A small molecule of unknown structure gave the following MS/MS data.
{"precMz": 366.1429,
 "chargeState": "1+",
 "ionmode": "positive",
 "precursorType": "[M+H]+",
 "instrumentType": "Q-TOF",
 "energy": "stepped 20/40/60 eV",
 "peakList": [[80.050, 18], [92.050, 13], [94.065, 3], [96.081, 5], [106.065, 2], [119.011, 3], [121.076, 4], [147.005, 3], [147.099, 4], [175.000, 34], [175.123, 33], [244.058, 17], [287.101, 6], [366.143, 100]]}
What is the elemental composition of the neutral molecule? C18H18F3N3O2. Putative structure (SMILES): O=C(NC1CCN(Cc2ccncc2)CC1)c1cc(F)c(F)c(O)c1F.
